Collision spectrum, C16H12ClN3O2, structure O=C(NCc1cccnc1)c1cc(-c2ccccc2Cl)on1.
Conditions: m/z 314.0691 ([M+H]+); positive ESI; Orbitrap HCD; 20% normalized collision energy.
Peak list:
314.0691 (100, C16H13ClN3O2+), 138.9941 (3), 135.0549 (3, C7H7N2O+), 92.0490 (22, C6H6N+)
